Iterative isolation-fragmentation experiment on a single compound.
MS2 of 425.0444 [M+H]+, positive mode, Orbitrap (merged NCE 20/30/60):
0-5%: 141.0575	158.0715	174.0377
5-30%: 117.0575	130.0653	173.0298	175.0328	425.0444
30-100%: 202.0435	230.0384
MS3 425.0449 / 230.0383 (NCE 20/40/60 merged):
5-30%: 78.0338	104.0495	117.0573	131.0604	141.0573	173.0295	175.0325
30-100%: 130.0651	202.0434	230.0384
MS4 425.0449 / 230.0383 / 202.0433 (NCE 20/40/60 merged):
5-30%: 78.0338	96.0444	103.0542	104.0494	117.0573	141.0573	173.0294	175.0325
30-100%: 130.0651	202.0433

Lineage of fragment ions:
C18H13ClF3N4OS+, minus C7H5ClF3N gives C11H8N3OS+, minus CO gives C10H8N3S+
Empirical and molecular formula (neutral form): C18H12ClF3N4OS
Suggested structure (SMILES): O=C(CSc1ccc(-c2ccccn2)nn1)Nc1cc(C(F)(F)F)ccc1Cl
